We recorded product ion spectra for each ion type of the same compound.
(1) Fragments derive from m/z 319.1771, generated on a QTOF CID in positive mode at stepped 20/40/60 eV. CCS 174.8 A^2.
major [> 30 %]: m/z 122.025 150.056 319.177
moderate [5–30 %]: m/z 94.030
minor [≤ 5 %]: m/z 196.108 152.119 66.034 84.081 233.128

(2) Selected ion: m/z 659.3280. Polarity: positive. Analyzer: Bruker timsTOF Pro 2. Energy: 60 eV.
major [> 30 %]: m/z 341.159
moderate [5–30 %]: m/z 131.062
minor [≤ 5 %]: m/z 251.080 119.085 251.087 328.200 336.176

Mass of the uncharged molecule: 318.1698 from 319.1771 as [M+H]+; 318.1694 from 659.3280 as [2M+Na]+.
Formula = C16H22N4O3
Fragments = from the [M+H]+ precursor, 196.108 C9H14N3O2+, 152.119 C8H14N3+, 150.056 C8H8NO2+, 122.025 C6H4NO2+, 94.030 C5H4NO+
Smiles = CCOc1ccc(C(=O)N2CCCC(N3CCNC3=O)C2)cn1
Name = 1-[1-(6-ethoxypyridine-3-carbonyl)piperidin-3-yl]imidazolidin-2-one
